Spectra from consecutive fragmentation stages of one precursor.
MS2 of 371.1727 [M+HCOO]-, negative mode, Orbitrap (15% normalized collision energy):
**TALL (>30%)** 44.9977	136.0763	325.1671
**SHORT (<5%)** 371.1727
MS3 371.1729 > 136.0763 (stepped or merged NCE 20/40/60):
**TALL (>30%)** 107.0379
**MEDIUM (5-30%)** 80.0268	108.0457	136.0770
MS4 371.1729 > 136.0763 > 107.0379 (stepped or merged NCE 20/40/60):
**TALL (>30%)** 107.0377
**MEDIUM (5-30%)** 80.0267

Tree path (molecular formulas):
C19H23N4O4- -(C11H13N3O3)-> C8H10NO- -(C2H5)-> C6H5NO-
FORMULA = C18H22N4O2
SMILES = CCOc1cccc(NC(=O)NC2CCN(c3ccccn3)C2)c1
